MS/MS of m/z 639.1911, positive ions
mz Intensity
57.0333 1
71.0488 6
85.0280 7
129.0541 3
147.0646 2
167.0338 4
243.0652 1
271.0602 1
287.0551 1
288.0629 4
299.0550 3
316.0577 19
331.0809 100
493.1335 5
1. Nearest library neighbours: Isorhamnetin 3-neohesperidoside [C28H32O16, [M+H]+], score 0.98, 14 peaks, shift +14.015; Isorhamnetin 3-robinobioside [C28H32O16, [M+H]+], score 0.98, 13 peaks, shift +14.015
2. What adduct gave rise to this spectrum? [M+H]+
3. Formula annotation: C29H34O16
4. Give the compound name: Ombuoside
5. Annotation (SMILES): COc1cc(O)c2c(=O)c(OC3OC(COC4OC(C)C(O)C(O)C4O)C(O)C(O)C3O)c(-c3ccc(OC)c(O)c3)oc2c1
6. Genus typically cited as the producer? Gynostemma
7. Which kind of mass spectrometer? Orbitrap ID-X
8. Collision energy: merged NCE 15/20/60
